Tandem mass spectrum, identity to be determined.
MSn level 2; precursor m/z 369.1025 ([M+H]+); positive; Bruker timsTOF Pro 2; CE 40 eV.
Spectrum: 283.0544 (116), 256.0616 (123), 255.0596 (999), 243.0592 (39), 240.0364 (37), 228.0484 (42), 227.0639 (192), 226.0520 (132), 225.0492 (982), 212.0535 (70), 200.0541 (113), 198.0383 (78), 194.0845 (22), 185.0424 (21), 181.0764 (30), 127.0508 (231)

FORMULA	C18H16N4O3S
SMILES	Cc1ccc(-c2csc3ncnc(OCC(=O)N4CCNC4=O)c23)cc1
